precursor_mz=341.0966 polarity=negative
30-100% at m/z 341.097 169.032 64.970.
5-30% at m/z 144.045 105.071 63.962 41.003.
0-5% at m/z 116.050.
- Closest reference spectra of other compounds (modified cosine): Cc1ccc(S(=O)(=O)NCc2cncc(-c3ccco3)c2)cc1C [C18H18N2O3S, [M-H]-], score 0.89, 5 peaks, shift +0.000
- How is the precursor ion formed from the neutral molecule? [M-H]-
- Assigned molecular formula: C18H18N2O3S
- Precursor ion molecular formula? C18H17N2O3S-
- What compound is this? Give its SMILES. Cc1ccc(C)c(S(=O)(=O)NCc2ccc(-c3ccco3)nc2)c1
- Which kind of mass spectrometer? Orbitrap ID-X, MSn scans merged into one pseudo-MS2
- Which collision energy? merged NCE 20/40/45/60
